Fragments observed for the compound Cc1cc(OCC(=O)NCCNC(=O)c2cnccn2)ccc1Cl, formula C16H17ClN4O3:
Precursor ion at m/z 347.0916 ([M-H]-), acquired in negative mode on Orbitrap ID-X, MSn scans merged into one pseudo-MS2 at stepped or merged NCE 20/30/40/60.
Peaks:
41.9983 / 42 [CNO-], 79.0301 / 100 [C4H3N2-], 123.0196 / 84 [C5H3N2O2-], 137.0354 / 41, 140.0270 / 23 [C7H7ClN-], 141.0110 / 88 [C7H6ClO-], 209.0487 / 27 [C10H10ClN2O-], 289.0863 / 77 [C14H14ClN4O-].
